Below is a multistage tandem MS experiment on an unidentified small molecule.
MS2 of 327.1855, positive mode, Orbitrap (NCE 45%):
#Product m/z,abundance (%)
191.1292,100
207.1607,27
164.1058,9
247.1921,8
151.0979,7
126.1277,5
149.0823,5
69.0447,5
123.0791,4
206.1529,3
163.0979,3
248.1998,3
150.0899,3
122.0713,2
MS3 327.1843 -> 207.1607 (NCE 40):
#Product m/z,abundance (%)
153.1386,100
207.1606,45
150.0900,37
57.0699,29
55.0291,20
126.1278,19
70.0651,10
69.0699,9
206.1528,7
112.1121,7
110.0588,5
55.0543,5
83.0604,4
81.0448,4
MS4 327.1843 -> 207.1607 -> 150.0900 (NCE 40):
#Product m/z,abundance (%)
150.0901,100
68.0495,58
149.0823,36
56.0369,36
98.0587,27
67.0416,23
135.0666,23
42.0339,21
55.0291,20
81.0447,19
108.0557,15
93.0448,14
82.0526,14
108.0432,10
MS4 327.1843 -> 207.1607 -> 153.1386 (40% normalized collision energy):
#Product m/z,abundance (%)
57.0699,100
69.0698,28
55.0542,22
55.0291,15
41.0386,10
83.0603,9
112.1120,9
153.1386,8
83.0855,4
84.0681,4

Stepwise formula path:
C15H27N4O2S+ -(C4H8O2S)-> C11H19N4+ -(C4H9)-> C7H10N4+
C15H27N4O2S+ -(C4H8O2S)-> C11H19N4+ -(C2H2N2)-> C9H17N2+
{"adduct": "[M+H]+", "formula": "C15H26N4O2S", "smiles": "C=CCn1c(CS(C)(=O)=O)nnc1N1CCC(C(C)(C)C)C1"}
